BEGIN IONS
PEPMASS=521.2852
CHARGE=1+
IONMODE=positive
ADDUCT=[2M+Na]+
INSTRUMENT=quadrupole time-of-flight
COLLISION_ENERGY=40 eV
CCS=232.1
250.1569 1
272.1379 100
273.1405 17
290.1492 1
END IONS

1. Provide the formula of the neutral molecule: C13H19N3O2
2. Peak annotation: 272.1379 C13H19N3NaO2+
